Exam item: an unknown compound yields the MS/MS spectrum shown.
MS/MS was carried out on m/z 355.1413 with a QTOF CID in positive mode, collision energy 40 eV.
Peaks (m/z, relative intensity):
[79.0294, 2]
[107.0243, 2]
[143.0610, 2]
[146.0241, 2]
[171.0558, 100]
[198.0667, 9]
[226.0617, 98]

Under [M+H]+, neutral M equals 355.1413 - 1.0073 = 354.1340 Da.
Tolerance 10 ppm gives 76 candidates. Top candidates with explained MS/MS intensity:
C16H23N2O5P -1.2 ppm, 100%
C11H18N10O2S +1.5 ppm, 100%
C18H18N4O4 +3.4 ppm, 100%
C16H15FN8O -3.6 ppm, 100%
Tied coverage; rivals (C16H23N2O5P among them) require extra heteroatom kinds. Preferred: C18H18N4O4, +3.4 ppm, RDBE 12.
Peak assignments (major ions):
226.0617 C12H8N3O2+, loss of C6H11NO2
198.0667 C11H8N3O+, loss of C7H11NO3
171.0558 C10H7N2O+, loss of C8H12N2O3
Candidate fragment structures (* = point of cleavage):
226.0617 *C(=O)c1cccc(NC(=O)c2cnccn2)c1
198.0667 *c1cccc(NC(=O)c2cnccn2)c1
Solution: 1-[3-(pyrazine-2-amido)benzoyl]piperidine-2-carboxylic acid (C18H18N4O4), SMILES n1ccnc(C(=O)Nc2cccc(C(=O)N3CCCCC3C(=O)O)c2)c1.
Chiral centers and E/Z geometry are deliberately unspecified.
